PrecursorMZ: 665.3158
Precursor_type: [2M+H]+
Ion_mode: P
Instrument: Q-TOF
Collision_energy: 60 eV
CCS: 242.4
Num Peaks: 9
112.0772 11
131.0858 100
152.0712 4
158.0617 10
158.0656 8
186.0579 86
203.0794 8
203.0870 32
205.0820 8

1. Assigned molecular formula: C18H24N2O2S
2. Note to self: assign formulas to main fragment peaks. 186.0579 C8H12NO2S+, 152.0712 C8H10NO2+, 131.0858 C10H11+, 112.0772 C6H10NO+
3. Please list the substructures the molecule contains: amide; thioether; benzene ring; piperidine
4. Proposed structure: O=C(N)C1CCCN(C(=O)CSC2CCCc3ccccc32)C1
